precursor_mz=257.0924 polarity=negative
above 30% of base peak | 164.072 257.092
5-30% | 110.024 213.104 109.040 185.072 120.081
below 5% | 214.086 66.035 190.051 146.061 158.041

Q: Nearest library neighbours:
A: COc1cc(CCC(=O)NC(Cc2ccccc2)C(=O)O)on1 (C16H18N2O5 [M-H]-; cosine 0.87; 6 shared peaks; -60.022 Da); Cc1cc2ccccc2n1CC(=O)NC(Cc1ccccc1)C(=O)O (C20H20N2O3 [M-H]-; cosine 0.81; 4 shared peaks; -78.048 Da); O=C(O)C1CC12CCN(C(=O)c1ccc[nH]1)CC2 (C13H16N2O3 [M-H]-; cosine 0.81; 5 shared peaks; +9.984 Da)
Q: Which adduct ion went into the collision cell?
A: [M-H]-
Q: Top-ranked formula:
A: C14H14N2O3
Q: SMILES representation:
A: O=C(O)CCc1ccc(NC(=O)c2ccc[nH]2)cc1
Q: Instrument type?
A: Bruker timsTOF Pro 2
Q: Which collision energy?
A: stepped 20/40/60 eV
Q: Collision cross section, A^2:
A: 186.4
